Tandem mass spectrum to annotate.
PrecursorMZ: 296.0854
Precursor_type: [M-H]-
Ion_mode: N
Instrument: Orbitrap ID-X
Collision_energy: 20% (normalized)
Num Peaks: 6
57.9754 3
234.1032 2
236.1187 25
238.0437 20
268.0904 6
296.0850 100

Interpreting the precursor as [M-H]- gives M = 296.0854 + 1.0073, i.e. 297.0927 Da.
Accurate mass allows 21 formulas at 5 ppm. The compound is C16H15N3OS (-3.1 ppm, 11 rings plus double bonds).
Consistent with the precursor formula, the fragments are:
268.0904 C15H14N3S-, loss of carbon monoxide (CO)
238.0437 C13H8N3S-, loss of C3H6O
236.1187 C15H14N3-, loss of COS
Annotation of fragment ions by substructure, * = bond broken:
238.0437 *C(=S)Nc1ccc(-c2ccc(C#N)n2C)cc1*
236.1187 *Nc1ccc(-c2ccc(C#N)n2C)cc1C(*)(C)C
How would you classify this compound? Organoheterocyclic compounds > Benzoxazines
Final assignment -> Tanaproget, C16H15N3OS, Cn1c(C#N)ccc1-c1ccc2c(c1)C(C)(C)OC(=S)N2
